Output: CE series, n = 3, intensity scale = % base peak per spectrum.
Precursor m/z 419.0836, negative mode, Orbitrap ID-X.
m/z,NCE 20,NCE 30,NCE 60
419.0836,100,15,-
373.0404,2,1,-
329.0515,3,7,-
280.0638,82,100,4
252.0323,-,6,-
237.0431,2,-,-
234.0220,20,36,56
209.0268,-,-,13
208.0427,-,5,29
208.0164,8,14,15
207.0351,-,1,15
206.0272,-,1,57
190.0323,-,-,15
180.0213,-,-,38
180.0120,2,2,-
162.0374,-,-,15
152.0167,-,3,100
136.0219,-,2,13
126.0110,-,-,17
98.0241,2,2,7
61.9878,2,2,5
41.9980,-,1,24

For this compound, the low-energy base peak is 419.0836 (C20H20ClN2O4S-) and the high-energy base peak is 152.0167 (C7H6NOS-).
1. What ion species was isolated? [M-H]-
2. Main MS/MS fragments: 280.0638 C13H14NO4S-, 234.0220 C11H8NO3S-, 209.0268 C10H9O3S-, 208.0427 C10H10NO2S-, 208.0164 C10H7ClNO2-, 206.0272 C10H8NO2S-, 190.0323 C10H8NOS-, 180.0213 C9H7ClNO-
3. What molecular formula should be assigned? C20H21ClN2O4S
4. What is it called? ethyl 2-({[1-(4-chlorophenyl)-5-oxopyrrolidin-3-yl]carbonyl}amino)-4,5-dimethylthiophene-3-carboxylate
5. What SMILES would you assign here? CCOC(=O)c1c(NC(=O)C2CC(=O)N(c3ccc(Cl)cc3)C2)sc(C)c1C
